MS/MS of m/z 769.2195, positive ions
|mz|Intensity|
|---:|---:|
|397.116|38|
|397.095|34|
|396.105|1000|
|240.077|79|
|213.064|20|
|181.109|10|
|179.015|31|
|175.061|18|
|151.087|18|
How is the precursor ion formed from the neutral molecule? [2M+Na]+. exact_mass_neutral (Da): 373.1148. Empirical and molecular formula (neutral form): C20H20FNO3S. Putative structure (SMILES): O=S(=O)(CCNCc1ccc(-c2ccc(F)cc2)o1)Cc1ccccc1. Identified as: {[5-(4-fluorophenyl)furan-2-yl]methyl}(2-phenylmethanesulfonylethyl)amine. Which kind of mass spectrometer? Bruker timsTOF Pro 2. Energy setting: 60 eV. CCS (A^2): 253.5.
